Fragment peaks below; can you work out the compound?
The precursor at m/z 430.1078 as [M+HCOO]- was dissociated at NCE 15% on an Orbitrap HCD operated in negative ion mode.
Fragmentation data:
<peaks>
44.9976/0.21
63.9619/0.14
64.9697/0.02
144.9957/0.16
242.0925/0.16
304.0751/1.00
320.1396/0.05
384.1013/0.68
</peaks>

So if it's [M+HCOO]-, the molecule itself is 430.1078 - 44.9982 = 385.1096 Da.
Candidates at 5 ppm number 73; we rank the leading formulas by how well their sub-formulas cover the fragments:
C19H19N3O4S -0.1 ppm, 100%
C11H23N5O6S2 +1.6 ppm, 100%
C12H19N9O2S2 -1.9 ppm, 100%
C14H20ClN7O2S +2.1 ppm, 100%
While C19H19N3O4S and C11H23N5O6S2 explain an equal share of the peaks, the assignment goes to C19H19N3O4S (-0.1 ppm, RDBE 12).
Fragment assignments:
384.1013 C19H18N3O4S-, loss of formic acid from the adduct (CH2O2)
304.0751 C14H14N3O3S-, loss of C6H6O3
63.9619 O2S-, loss of C20H20N3O4
Which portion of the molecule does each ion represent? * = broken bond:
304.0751 *S(=O)(=O)C1CN(C(=O)c2cc(-c3ccccc3)nn2C)C1
Final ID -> Cn1nc(-c2ccccc2)cc1C(=O)N1CC(S(=O)(=O)Cc2ccco2)C1 | C19H19N3O4S
